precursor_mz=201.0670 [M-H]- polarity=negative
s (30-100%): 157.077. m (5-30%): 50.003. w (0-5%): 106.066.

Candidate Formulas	C11H10N2O2 (+0.2 ppm), C8H14ClF3 (+3.3 ppm), C6H13F3N2S (-4.3 ppm); 4 CHNOPSFCl formulas within 5 ppm
Formula	C11H10N2O2
Smiles	Cc1ccc(-n2ccnc2)c(C(=O)O)c1
Instrument	Orbitrap ID-X
Collision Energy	NCE 20%
